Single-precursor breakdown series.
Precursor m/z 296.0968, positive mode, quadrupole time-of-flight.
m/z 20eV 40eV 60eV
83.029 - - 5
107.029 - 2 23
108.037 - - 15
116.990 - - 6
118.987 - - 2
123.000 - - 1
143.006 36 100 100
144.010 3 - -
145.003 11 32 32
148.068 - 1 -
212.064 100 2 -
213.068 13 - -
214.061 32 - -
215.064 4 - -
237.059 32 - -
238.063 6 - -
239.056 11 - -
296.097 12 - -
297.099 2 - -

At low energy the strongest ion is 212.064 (C11H12ClFN+), but at high energy 143.006 (C7H5ClF+) outgrows it.
Adduct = [M+H]+
Fragments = 212.064 C11H12ClFN+; 143.006 C7H5ClF+; 108.037 C7H5F+; 107.029 C7H4F+
Formula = C14H15ClFN3O
Smiles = Cc1nnc(CN(Cc2c(F)cccc2Cl)C2CC2)o1
